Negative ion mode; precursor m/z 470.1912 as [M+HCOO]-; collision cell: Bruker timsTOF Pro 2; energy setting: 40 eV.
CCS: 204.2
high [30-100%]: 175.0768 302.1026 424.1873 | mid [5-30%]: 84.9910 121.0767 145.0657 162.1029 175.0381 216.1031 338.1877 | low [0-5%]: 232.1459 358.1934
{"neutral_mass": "425.1926", "formula": "C21H26F3N3O3", "fragments": "424.1873 C21H25F3N3O3-; 338.1877 C20H24N3O2-; 216.1031 C13H14NO2-; 175.0768 C11H11O2-; 175.0381 C8H6F3O-; 145.0657 C10H9O-; 121.0767 C7H9N2-; 84.9910 CF3O-", "smiles": "Cc1n[nH]c(C)c1C(C)CC(=O)NC1(c2cccc(OC(F)(F)F)c2)CCOCC1"}
